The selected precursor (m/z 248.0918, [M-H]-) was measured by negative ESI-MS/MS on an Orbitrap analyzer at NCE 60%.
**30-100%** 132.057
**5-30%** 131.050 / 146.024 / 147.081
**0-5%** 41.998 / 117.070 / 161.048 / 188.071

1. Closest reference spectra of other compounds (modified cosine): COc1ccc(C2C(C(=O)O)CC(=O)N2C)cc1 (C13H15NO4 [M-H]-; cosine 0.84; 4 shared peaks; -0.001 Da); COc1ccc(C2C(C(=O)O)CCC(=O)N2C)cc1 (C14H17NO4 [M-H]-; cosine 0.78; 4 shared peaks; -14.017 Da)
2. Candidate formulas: C8H16ClN5O2 (-0.7 ppm), C8H15F4NO3 (+1.1 ppm), C11H17F2NOS (-3.3 ppm), C13H15NO4 (-4.1 ppm); 6 CHNOPSFCl formulas within 5 ppm
3. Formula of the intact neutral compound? C13H15NO4
4. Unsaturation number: 7
5. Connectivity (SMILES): COc1cccc(C2C(C(=O)O)CC(=O)N2C)c1
